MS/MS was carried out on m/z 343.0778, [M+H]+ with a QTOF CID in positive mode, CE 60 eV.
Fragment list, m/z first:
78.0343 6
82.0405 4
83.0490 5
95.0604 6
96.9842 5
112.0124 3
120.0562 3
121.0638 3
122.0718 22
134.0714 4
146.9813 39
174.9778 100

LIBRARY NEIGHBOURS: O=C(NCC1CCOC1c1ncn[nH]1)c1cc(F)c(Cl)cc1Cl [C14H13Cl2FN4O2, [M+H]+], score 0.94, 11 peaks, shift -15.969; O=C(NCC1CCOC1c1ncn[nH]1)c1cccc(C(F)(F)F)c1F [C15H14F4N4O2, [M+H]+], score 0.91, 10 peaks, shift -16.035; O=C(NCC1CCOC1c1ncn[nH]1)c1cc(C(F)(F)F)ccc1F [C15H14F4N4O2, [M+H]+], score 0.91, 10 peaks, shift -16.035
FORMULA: C14H13ClF2N4O2
RDBE: 9
SMILES: O=C(NCC1CCOC1c1ncn[nH]1)c1ccc(F)c(Cl)c1F
